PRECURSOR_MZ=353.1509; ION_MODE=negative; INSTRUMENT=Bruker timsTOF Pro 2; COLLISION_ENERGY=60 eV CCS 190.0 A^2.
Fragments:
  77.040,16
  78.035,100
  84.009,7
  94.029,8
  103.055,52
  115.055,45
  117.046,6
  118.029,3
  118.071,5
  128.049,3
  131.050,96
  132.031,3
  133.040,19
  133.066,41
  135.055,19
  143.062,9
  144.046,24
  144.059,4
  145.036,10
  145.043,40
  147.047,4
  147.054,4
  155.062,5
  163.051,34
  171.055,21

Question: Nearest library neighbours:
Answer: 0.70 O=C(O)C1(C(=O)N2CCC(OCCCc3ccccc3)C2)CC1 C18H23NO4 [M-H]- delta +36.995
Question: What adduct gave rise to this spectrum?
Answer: [M-H]-
Question: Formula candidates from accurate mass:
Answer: C20H22N2O4 (+0.6 ppm), C15H31ClN2OS2 (+4.4 ppm), C11H21F3N8S (+5.6 ppm); 66 CHNOPSFCl formulas within 10 ppm
Question: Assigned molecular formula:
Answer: C20H22N2O4
Question: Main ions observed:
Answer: 163.051 C8H7N2O2-, 145.043 C8H5N2O-, 144.046 C9H6NO-, 133.066 C9H9O-, 133.040 C7H5N2O-, 115.055 C9H7-, 103.055 C8H7-, 78.035 C5H4N-
Question: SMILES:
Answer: O=C(O)c1ccc(C(=O)N2CCC(OCCCc3ccccc3)C2)cn1
